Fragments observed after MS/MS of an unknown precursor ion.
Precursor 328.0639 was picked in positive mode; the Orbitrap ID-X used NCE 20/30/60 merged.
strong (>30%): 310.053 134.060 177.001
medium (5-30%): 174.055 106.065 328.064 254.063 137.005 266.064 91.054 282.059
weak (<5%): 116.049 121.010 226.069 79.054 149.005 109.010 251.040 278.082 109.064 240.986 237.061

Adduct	[M+H]+
Neutral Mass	327.0565
Precursor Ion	C17H14NO4S+
Fragments	310.053 C17H12NO3S+; 177.001 C9H5O2S+; 134.060 C8H8NO+
Neutral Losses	H2O (water) to 310.053
Formula	C17H13NO4S
Rdbe	12
Groups	carboxylic acid; phenol; benzene ring; pyridine
Smiles	c1ccc(C(=O)O)c(Sc2c(O)c3ccccc3n(C)c2=O)c1
